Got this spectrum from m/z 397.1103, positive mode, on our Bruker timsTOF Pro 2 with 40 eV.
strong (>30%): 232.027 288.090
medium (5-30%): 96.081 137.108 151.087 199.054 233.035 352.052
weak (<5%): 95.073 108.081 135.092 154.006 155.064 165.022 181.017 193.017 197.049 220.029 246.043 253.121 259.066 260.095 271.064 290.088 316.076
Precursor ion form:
[M+H]+
Candidate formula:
C17H21ClN4O3S
Which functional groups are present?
amide, aniline nitrogen, sulfonamide, benzene ring, imidazole, aryl chloride
Identify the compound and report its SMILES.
CC1CCCc2nc(S(=O)(=O)Nc3cc(Cl)ccc3C(=O)N(C)C)cn21
Give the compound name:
4-chloro-N,N-dimethyl-2-{5-methyl-5H,6H,7H,8H-imidazo[1,2-a]pyridine-2-sulfonamido}benzamide
